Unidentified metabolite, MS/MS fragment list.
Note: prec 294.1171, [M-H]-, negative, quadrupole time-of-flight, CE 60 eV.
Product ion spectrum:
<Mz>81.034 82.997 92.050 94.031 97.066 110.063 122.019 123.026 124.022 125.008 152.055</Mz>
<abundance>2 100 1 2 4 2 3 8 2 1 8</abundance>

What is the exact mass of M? 295.1242
Calculated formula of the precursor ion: C15H20NO3S-
Top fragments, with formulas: 152.055 C8H10NS-, 123.026 C7H7S-, 82.997 C4H3S-
What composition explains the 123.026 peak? C7H7S-
Name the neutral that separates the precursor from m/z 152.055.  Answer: C7H10O3
What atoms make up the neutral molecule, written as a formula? C15H21NO3S
Rings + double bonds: 6
Predicted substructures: carboxylic acid; amide; pyrrolidine; thiophene
Structure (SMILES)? CC(C)(CC(=O)O)CC(=O)N1CCCC1c1cccs1
